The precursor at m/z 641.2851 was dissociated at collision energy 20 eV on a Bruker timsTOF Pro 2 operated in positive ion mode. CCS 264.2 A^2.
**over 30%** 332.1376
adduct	[2M+Na]+
neutral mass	309.1477
formula	C18H19N3O2
fragments	332.1376 C18H19N3NaO2+
